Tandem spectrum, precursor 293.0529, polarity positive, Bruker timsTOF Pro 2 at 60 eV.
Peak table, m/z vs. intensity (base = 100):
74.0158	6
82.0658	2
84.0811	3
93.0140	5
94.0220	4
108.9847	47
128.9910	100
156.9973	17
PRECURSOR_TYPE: [M+H]+
neutral_monoisotopic_mass: 292.0449
Formula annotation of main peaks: 94.0220 C6H3F+; 93.0140 C6H2F+; 84.0811 C5H10N+
Which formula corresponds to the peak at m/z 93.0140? C6H2F+
Which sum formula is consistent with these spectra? C11H14ClFN2O2S
Unsaturation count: 5
Which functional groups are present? primary amine, sulfonamide, benzene ring, pyrrolidine, aryl fluoride, aryl chloride
What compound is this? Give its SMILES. c1c(S(=O)(=O)N2CCCC2CN)ccc(F)c1Cl
